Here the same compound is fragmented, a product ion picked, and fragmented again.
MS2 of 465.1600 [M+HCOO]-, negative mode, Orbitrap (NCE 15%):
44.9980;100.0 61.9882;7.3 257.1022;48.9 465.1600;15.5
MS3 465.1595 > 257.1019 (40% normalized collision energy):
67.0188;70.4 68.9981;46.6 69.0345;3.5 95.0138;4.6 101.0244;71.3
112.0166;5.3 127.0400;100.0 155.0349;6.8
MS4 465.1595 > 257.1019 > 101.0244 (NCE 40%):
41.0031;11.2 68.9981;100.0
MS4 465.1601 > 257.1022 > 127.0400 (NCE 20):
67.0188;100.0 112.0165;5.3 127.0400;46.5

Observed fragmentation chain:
C19H29O13- -(C7H12O7)-> C12H17O6- -(C8H12O3)-> C4H5O3-
C19H29O13- -(C7H12O7)-> C12H17O6- -(C6H10O3)-> C6H7O3-
1. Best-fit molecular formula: C18H28O11
2. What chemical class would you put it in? Carbohydrates and carbohydrate conjugates
3. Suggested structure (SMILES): COC1CC2C(C(=O)OC)=COC(OC3OC(CO)C(O)C(O)C3O)C2C(C)O1
4. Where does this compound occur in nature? Cornus officinalis, Sarracenia purpurea, Sarracenia alata
